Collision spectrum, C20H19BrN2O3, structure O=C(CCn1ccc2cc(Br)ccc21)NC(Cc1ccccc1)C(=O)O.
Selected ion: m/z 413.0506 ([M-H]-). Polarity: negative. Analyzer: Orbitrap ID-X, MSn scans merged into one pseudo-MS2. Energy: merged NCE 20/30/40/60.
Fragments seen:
- big peaks, above 30% of base peak: 218.0807 [C12H12NO3-] 193.9602 [C8H5BrN-] 78.9185 [Br-]
- mid-size peaks, 5-30%: 174.0915 [C11H12NO-] 147.0445 [C9H7O2-] 91.0549 [C7H7-] 70.0295 [C3H4NO-]
- small peaks, below 5%: 164.0707 [C9H10NO2-] 118.0658 [C8H8N-] 82.0294 [C4H4NO-] 41.9982 [CNO-]
